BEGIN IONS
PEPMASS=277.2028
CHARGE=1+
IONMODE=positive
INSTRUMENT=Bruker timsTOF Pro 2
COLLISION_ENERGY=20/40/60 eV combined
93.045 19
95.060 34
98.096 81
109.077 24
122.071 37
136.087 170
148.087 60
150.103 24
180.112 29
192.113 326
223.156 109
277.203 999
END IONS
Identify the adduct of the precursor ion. [M+H]+
Top-ranked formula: C15H24N4O
Can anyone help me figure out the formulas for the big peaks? 223.156 C11H19N4O+, 192.113 C10H14N3O+, 148.087 C8H10N3+, 136.087 C7H10N3+, 98.096 C6H12N+
SMILES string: Cc1cc(N2CCOC(CN(C)CC3CC3)C2)ncn1
